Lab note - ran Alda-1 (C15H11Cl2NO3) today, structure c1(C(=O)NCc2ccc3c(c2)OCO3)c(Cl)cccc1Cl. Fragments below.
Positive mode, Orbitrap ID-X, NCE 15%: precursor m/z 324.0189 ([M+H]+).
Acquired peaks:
small, <5%: 201.9820 [C8H6Cl2NO+] | medium, 5-30%: 172.9556 [C7H3Cl2O+] | large, >30%: 135.0437 [C8H7O2+]
